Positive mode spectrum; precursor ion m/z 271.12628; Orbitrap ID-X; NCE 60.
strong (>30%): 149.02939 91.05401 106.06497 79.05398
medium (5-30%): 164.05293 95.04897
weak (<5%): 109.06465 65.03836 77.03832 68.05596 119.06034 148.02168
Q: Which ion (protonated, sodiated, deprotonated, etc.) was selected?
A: [M+H]+
Q: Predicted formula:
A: C16H18N2S
Q: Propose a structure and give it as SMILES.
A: CSC(=Nc1ccc(C)cc1)Nc1ccc(C)cc1
